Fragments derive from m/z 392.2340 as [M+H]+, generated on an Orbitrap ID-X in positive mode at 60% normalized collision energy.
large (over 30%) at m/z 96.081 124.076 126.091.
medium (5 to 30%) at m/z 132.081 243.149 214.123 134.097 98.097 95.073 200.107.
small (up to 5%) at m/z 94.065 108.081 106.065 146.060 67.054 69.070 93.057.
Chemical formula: C24H29N3O2
Connectivity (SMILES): c1(C)cc(C)cc(NC(=O)CN2CCC(C(=O)N3CCc4ccccc43)CC2)c1
